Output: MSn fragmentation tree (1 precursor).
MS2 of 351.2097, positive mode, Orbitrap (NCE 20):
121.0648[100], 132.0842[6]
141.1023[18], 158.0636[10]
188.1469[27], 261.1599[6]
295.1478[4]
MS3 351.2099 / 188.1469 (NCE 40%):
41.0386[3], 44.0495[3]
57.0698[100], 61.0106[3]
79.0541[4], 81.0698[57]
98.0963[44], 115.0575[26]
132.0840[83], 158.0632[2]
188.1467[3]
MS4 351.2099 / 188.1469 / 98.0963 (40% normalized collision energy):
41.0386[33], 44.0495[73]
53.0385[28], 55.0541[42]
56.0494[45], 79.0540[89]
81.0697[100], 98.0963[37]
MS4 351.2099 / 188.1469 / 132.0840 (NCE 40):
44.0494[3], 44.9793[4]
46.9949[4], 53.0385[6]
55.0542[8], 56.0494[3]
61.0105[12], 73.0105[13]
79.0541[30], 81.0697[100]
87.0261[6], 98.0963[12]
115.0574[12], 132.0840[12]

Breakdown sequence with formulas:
C19H31N2O2S+, minus C9H9NO2 gives C10H22NS+, minus C4H10S gives C6H12N+
C19H31N2O2S+, minus C9H9NO2 gives C10H22NS+, minus C4H8 gives C6H14NS+
- How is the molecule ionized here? [M+H]+
- Formula: C19H30N2O2S
- Tentative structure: C1CCCC(CSC(C)(C)C)N1C(=O)NCc1ccc(OC)cc1
